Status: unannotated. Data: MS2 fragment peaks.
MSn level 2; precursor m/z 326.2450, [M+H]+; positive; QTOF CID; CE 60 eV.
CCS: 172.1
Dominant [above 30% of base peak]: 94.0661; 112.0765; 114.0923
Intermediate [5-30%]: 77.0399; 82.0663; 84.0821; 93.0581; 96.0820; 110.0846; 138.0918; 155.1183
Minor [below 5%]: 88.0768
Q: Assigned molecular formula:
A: C17H31N3O3
Q: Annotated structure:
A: CC(C)(C)C(=O)N1CCC(C(=O)NCCN2CCOCC2)CC1
